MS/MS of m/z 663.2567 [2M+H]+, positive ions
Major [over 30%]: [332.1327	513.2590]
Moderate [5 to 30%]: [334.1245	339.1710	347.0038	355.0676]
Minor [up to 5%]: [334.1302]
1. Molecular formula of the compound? C18H21NO3S
2. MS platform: Bruker timsTOF Pro 2
3. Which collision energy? 40 eV
4. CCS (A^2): 238.3
